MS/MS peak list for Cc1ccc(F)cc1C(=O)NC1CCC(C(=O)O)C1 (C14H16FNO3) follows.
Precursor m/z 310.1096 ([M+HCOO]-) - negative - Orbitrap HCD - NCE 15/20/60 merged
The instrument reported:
#mz	INTENSITY
41.9981	23
109.0454	6
111.0447	3
152.0511	6
264.1032	100
